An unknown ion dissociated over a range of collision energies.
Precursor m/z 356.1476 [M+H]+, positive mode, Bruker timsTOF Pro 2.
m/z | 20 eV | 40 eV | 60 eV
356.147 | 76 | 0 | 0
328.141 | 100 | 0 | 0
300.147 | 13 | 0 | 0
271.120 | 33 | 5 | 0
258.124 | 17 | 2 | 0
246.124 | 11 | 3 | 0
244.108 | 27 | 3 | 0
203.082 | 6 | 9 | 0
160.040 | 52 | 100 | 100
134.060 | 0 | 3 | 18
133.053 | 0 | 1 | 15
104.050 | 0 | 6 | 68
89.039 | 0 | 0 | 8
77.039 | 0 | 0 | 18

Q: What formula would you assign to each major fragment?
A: 258.124 C14H16N3O2+; 246.124 C13H16N3O2+; 244.108 C13H14N3O2+; 160.040 C9H6NO2+; 134.060 C8H8NO+; 104.050 C7H6N+
Q: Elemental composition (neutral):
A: C16H17N7O3
Q: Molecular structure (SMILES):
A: C1CN(C(=O)Cn2cnnn2)CCN1C(=O)c1cc2nc(C)ccc2o1
Q: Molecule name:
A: 1-(4-{5-methylfuro[3,2-b]pyridine-2-carbonyl}piperazin-1-yl)-2-(1H-1,2,3,4-tetrazol-1-yl)ethan-1-one
